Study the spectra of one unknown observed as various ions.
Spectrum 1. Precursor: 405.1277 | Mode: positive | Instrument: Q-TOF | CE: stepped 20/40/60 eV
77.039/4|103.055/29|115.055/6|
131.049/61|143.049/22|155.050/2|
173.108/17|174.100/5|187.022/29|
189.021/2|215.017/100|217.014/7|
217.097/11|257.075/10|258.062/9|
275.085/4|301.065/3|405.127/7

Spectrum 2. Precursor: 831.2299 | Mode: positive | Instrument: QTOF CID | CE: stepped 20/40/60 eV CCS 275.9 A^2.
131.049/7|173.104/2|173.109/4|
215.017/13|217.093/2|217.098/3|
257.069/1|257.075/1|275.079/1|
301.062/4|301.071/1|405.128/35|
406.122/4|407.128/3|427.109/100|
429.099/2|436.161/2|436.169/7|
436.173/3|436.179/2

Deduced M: 404.1204 from 405.1277 as [M+H]+, 404.1203 from 831.2299 as [2M+Na]+.
{"formula": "C23H20N2O3S", "fragments": "from the [2M+Na]+ precursor, 427.109 C23H20N2NaO3S+, 131.049 C9H7O+", "smiles": "c12ccccc1-c1sc(C(=O)N3CCNC(=O)CC3c3ccccc3)cc1CO2"}
